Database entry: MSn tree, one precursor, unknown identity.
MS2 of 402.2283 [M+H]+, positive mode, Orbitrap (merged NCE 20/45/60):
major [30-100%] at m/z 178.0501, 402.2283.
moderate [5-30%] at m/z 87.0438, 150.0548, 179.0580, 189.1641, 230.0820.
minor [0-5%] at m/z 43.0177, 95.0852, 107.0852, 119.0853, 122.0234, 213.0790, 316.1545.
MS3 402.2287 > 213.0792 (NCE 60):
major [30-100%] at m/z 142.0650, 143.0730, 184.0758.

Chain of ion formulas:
C23H32NO5+ -(C10H21O3)-> C13H11NO2+
- Best-fit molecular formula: C23H31NO5
- Class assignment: Organoheterocyclic compounds > Isoindoles and derivatives > Isoindolines
- In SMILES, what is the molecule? CC1CCC2C(C)(C)C(O)C(O)CC2(C)C12Cc1c(O)cc3c(c1O2)CNC3=O
- Identify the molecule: Chartarlactam J
